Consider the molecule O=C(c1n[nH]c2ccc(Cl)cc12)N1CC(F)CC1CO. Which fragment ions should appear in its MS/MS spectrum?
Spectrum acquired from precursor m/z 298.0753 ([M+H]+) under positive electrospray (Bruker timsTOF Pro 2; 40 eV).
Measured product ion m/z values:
82.066 5 C5H8N+
102.072 14 C5H9FN+
120.082 5 C5H11FNO+
123.000 3
123.995 10
151.006 6
179.001 100
